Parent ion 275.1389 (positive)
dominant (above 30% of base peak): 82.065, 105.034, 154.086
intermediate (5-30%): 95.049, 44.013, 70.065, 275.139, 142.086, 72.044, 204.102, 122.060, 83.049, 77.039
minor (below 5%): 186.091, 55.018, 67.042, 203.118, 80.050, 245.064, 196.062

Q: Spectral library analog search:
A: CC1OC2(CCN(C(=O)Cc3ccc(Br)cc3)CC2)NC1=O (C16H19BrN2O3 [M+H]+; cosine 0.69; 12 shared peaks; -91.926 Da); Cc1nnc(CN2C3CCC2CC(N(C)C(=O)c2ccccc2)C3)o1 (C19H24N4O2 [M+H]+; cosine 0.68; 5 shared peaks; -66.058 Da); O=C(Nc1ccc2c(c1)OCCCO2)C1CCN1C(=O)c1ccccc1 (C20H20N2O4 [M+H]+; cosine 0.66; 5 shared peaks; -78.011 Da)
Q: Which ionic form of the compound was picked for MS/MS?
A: [M+H]+
Q: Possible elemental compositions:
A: C13H20F2N2S (+0.4 ppm), C15H18N2O3 (-0.4 ppm), C7H20ClFN6O2 (-1.5 ppm), C12H22ClF3O (+1.8 ppm), C10H18F4N2O2 (+4.3 ppm); 11 CHNOPSFCl formulas within 5 ppm
Q: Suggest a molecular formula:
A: C15H18N2O3
Q: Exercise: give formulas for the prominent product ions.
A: 154.086 C8H12NO2+, 105.034 C7H5O+, 95.049 C6H7O+, 82.065 C5H8N+, 44.013 CH2NO+
Q: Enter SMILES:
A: C1CN(C(=O)c2ccccc2)CCC12NC(=O)C(C)O2
Q: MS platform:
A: Orbitrap ID-X
Q: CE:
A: merged NCE 20/30/60
